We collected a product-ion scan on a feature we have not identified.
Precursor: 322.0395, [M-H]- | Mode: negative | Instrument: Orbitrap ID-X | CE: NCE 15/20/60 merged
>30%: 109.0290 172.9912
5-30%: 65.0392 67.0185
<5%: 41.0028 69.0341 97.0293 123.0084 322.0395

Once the [M-H]- adduct is accounted for, M = 322.0395 + 1.0073 = 323.0468 Da.
With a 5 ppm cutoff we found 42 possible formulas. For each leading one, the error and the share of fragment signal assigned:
C13H11FN3O4P -1.1 ppm, 100%
C14H13NO6S +1.3 ppm, 100%
C16H10N3O3P +2.5 ppm, 100%
Peak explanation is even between C14H13NO6S and C16H10N3O3P. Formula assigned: C14H13NO6S (+1.3 ppm, RDBE 9).
Assigned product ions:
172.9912 C6H5O4S-, loss of C8H7NO2
109.0290 C6H5O2-, loss of C8H7NO4S
65.0392 C5H5-, loss of C9H7NO6S
Observed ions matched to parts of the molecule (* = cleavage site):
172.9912 *S(=O)(=O)c1ccc(O)cc1O
109.0290 *c1ccc(O)cc1O
What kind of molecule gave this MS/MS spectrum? Benzenoids > Benzene and substituted derivatives > Benzenesulfonamides
On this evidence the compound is PS10 (C14H13NO6S), SMILES O=S(=O)(c1ccc(O)cc1O)N1Cc2cc(O)cc(O)c2C1.
